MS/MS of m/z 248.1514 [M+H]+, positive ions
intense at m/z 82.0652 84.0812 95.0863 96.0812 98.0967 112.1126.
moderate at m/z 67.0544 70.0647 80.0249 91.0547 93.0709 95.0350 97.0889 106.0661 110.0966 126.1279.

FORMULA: C12H17N5O
SMILES: CCC1CCCCN1C(=O)Cn1cnc(C#N)n1
INSTRUMENT: Bruker timsTOF Pro 2
COLLISION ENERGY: 60 eV
